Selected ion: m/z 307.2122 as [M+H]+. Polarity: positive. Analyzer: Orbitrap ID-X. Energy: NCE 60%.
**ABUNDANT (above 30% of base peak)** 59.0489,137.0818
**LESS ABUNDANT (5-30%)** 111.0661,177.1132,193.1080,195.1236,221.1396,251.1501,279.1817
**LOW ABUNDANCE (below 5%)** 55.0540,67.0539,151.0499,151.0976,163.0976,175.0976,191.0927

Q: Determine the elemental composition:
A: C16H26N4O2
Q: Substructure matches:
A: methoxy; aniline nitrogen; morpholine
Q: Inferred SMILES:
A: COCCn1c(C2CCC2)nnc1N1CCOC2(CCC2)C1
